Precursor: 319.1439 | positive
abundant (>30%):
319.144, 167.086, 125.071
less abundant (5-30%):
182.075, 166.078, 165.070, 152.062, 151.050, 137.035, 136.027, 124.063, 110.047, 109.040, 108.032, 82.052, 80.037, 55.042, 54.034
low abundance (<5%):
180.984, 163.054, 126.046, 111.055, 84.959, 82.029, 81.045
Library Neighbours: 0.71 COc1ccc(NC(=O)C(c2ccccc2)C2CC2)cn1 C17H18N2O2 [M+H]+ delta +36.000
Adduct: [M+H]+
Candidate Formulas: C20H18N2O2 (-0.6 ppm), C13H18N8S (-2.8 ppm), C15H18F4N2O (+3.4 ppm); 22 CHNOPSFCl formulas within 5 ppm
Formula: C20H18N2O2
Fragments: 167.086 C13H11+; 165.070 C13H9+; 151.050 C7H7N2O2+; 136.027 C6H4N2O2+; 125.071 C6H9N2O+; 110.047 C5H6N2O+; 109.040 C5H5N2O+; 82.052 C4H6N2+
Groups: amide; methoxy; benzene ring; pyridine
Smiles: O(C)c1ccc(NC(=O)C(c2ccccc2)c2ccccc2)cn1
Instrument: Orbitrap ID-X, MSn scans merged into one pseudo-MS2
Collision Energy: NCE 20/40/45/60 merged
